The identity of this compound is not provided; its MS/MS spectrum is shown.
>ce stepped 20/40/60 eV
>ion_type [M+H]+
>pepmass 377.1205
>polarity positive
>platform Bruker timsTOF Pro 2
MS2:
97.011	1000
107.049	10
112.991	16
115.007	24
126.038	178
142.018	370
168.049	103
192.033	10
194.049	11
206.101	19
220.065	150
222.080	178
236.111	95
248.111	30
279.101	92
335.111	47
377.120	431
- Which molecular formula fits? C18H21ClN4OS
- Structural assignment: CC(=O)N(Cc1ccsc1)C1CC12CCN(c1ncc(Cl)cn1)CC2
- State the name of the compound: N-[6-(5-chloropyrimidin-2-yl)-6-azaspiro[2.5]octan-1-yl]-N-[(thiophen-3-yl)methyl]acetamide
